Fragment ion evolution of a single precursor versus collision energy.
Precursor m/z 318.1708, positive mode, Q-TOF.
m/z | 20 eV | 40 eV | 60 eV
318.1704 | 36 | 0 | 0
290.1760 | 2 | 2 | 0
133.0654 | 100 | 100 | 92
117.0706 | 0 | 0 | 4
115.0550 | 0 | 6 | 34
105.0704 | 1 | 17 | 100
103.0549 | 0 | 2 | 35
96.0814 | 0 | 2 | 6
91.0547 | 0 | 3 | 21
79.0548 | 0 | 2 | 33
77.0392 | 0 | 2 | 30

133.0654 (C9H9O+) dominates at low energy and 105.0704 (C8H9+) at high energy.
1. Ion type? [M+H]+
2. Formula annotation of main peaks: 133.0654 C9H9O+, 115.0550 C9H7+, 105.0704 C8H9+, 103.0549 C8H7+, 91.0547 C7H7+, 79.0548 C6H7+, 77.0392 C6H5+
3. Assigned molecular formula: C18H23NO4
4. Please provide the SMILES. O=C(O)CCC1CCCN(C(=O)C2OCCc3ccccc32)C1
